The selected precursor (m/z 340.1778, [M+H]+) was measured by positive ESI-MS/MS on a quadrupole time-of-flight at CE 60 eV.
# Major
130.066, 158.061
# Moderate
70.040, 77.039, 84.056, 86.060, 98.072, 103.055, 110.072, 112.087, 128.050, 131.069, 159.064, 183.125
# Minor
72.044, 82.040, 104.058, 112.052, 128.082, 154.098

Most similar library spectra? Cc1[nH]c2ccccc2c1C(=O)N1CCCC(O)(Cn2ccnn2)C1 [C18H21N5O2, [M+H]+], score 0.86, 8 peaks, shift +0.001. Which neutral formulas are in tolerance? C18H21N5O2 (+2.9 ppm), C10H25N7O4S (+4.9 ppm), C13H27FN3O4P (-5.3 ppm), C11H26N5O5P (+9.9 ppm); 32 CHNOPSFCl formulas within 10 ppm. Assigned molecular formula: C18H21N5O2. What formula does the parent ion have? C18H22N5O2+. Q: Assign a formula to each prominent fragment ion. 158.061 C10H8NO+; 130.066 C9H8N+; 110.072 C5H8N3+; 98.072 C4H8N3+; 86.060 C4H8NO+. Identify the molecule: 3-[2-(4-ethyl-4H-1,2,4-triazol-3-yl)morpholine-4-carbonyl]-2-methyl-1H-indole. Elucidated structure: CCn1cnnc1C1CN(C(=O)c2c(C)[nH]c3ccccc23)CCO1.
